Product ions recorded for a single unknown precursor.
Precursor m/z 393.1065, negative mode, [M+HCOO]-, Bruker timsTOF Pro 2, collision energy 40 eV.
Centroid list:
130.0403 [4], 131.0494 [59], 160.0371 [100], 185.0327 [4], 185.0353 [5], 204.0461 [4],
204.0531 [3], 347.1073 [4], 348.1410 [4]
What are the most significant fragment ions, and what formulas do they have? 185.0327 C8H4F3N2-; 160.0371 C7H5F3N-; 131.0494 C9H7O-. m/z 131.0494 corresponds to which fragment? C9H7O-. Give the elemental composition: C18H15F3N2O2. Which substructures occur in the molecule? amide; benzene ring; pyridine; furan; trifluoromethyl. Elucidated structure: Cc1nc(C(F)(F)F)ccc1C(=O)NCCc1cc2ccccc2o1. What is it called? N-[2-(1-benzofuran-2-yl)ethyl]-2-methyl-6-(trifluoromethyl)pyridine-3-carboxamide.
